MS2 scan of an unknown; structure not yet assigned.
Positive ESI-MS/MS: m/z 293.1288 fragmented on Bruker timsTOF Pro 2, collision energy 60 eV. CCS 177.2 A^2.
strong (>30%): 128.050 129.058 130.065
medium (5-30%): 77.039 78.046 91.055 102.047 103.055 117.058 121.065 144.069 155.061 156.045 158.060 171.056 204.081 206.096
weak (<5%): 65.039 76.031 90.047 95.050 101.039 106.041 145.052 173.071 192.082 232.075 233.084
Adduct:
[M+H]+
Identify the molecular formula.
C18H16N2O2
Structure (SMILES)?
COc1cccc(CNC(=O)c2cccc3ncccc23)c1
